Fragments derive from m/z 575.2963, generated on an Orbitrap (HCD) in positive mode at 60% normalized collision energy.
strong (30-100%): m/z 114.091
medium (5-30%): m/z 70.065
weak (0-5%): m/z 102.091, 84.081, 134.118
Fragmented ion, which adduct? [M+H]+
Neutral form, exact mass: 574.2890
What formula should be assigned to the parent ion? C30H43N2O9+
The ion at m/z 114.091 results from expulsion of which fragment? C24H31NO8
Formula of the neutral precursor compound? C30H42N2O9
Anyone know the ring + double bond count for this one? 11
Enter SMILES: CCc1c(O)cc(O)c(C(=O)c2ccc(OCCN3CCOCC3)c(OC)c2)c1CC(=O)N(CCOC)CCOC
